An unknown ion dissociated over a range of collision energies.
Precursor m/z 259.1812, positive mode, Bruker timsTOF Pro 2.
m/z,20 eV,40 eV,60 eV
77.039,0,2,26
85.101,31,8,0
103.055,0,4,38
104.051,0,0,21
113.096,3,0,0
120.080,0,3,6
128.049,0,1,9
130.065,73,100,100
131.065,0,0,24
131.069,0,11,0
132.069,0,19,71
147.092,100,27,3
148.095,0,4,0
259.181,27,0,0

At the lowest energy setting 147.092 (C9H11N2+) is the base peak; at the highest, 130.065 (C9H8N+) is.
adduct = [M+H]+
formula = C16H22N2O
smiles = Cc1[nH]c2ccccc2c1NC(=O)C(C)C(C)(C)C
